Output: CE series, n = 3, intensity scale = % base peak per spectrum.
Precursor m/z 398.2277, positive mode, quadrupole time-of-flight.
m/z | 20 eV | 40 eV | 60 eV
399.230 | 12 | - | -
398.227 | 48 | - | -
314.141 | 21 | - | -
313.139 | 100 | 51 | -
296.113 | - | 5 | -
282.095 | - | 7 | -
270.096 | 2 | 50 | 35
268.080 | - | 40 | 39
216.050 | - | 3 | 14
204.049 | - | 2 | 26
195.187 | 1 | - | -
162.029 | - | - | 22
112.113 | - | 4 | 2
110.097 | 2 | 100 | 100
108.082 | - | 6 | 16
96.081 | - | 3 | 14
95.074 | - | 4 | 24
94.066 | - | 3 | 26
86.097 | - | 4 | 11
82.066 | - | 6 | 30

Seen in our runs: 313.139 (C13H16F3N6+) tops the low-energy scan, 110.097 (C7H12N+) tops the high-energy scan.
ADDUCT	[M+H]+
FRAGMENTS	313.139 C13H16F3N6+; 270.096 C11H11F3N5+; 268.080 C11H9F3N5+; 216.050 C7H5F3N5+; 204.049 C6H5F3N5+; 110.097 C7H12N+; 108.082 C7H10N+; 96.081 C6H10N+
FORMULA	C18H26F3N7
SMILES	CN1CCC(CNc2cc(C(F)(F)F)nc3ncnn23)(N2CCCCC2)CC1
